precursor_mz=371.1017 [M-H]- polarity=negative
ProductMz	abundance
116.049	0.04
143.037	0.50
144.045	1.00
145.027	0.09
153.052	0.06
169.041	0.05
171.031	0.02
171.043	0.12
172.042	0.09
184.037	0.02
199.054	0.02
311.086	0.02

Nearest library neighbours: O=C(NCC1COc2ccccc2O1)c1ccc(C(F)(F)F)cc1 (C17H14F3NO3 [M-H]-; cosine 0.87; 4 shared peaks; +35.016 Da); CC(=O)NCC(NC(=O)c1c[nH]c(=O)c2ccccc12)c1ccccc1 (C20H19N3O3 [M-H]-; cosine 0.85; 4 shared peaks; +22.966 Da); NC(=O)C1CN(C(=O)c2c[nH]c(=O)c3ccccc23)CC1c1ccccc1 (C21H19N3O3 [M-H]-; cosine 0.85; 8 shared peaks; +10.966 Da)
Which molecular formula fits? C20H15F3N2O2
Write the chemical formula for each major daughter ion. 172.042 C10H6NO2-; 171.043 C9H6F3-; 169.041 C10H5N2O-; 153.052 C9H7F2-; 145.027 C7H4F3-; 144.045 C9H6NO-; 143.037 C9H5NO-; 116.049 C8H6N-
Resolved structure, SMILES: O=C(c1c[nH]c(=O)c2ccccc12)N1CCc2cccc(C(F)(F)F)c2C1
Which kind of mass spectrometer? Bruker timsTOF Pro 2
CE: 60 eV
CCS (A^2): 186.2
